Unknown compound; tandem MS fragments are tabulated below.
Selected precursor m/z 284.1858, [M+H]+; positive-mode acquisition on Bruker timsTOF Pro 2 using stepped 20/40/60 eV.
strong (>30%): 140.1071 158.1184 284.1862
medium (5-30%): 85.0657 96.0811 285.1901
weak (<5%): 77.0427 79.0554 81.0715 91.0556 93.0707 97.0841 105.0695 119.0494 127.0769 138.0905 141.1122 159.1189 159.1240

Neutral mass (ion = [M+H]+): 284.1858 - 1.0073 = 283.1785 Da.
Entry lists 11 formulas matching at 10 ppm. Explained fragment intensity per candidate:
C15H25NO4 +0.6 ppm, 82%
C16H21N5 -4.1 ppm, 52%
C8H22FN7O3 +6.0 ppm, 38%
C13H22FN5O -8.2 ppm, 60%
C15H25NO4 explains m/z 158.1184 as C8H16NO2+, a fragment for which C13H22FN5O has no subformula.
The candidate C15H25NO4 wins on explained fragment intensity; error +0.6 ppm, RDBE 4.
My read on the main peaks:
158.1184 C8H16NO2+, loss of C7H10O2
140.1071 C8H14NO+, loss of C7H12O3
138.0905 C8H12NO+, loss of C7H14O3
96.0811 C6H10N+, loss of C9H16O4
85.0657 C5H9O+, loss of C10H17NO3
For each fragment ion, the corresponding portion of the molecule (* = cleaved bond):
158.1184 *N1CCCC(CCC(=O)O)C1
96.0811 *CC1CCCN(*)C1
85.0657 *C1CCCCO1
Formula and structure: C15H25NO4; O=C(O)CCC1CCCN(C(=O)CC2CCCCO2)C1
